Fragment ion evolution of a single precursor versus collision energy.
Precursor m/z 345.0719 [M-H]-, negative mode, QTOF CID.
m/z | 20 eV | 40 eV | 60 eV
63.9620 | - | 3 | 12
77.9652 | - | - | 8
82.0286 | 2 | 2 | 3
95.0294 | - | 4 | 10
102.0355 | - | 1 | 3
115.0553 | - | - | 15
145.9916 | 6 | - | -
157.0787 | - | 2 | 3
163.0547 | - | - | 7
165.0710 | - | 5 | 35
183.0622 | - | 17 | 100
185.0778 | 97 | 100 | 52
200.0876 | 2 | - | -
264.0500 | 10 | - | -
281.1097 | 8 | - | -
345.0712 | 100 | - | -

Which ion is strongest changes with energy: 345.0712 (C17H14FN2O3S-) at the low end, 183.0622 (C13H8F-) at the high end.
fragments: 185.0778 C13H10F-, 183.0622 C13H8F-, 165.0710 C13H9-, 95.0294 C6H4F-, 63.9620 O2S-
formula: C17H15FN2O3S
smiles: O=S(=O)(Cc1ccon1)NC(c1ccccc1)c1cccc(F)c1
